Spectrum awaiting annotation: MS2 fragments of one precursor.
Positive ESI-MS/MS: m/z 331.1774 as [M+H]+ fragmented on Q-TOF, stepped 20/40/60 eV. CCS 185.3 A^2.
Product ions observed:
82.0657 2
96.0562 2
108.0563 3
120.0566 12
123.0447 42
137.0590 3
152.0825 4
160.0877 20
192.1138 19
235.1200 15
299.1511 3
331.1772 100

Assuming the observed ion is [M+H]+, M is 331.1774 - 1.0073 = 330.1701 Da.
10 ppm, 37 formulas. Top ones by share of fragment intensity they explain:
C14H23FN4O4 -0.6 ppm, 100%
C10H22N10OS +0.7 ppm, 100%
C15H27N2O4P -2.2 ppm, 100%
C16H27ClN2O3 -2.7 ppm, 100%
C17H22N4O3 +2.8 ppm, 100%
Candidate C17H22N4O3 preferred (+2.8 ppm, RDBE 9); candidates such as C14H23FN4O4 achieve the same coverage only with more heteroatom kinds.
Annotated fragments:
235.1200 C11H15N4O2+, loss of C6H8O
192.1138 C10H14N3O+, loss of C7H9NO2
160.0877 C9H10N3+, loss of C8H13NO3
152.0825 C7H10N3O+, loss of C10H13NO2
137.0590 C8H9O2+, loss of C9H14N4O
123.0447 C7H7O2+, loss of C10H16N4O
120.0566 C6H6N3+, loss of C11H17NO3
So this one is N-{[(2R,4R)-4-methoxy-1-(pyrimidin-4-yl)pyrrolidin-2-yl]methyl}-4,5-dimethylfuran-2-carboxamide, C17H22N4O3, with SMILES COC1CC(CNC(=O)c2cc(C)c(C)o2)N(c2ccncn2)C1.
